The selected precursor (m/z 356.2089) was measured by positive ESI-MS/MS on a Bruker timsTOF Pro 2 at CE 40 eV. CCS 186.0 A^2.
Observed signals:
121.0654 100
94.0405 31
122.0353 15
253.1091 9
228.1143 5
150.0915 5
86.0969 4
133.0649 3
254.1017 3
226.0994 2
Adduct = [M+H]+
Neutral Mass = 355.2008
Formula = C19H25N5O2
Smiles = c1cc(C(CNC(=O)c2nccnc2N)N2CCCCC2)ccc1OC
Name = 3-amino-N-[2-(4-methoxyphenyl)-2-(piperidin-1-yl)ethyl]pyrazine-2-carboxamide
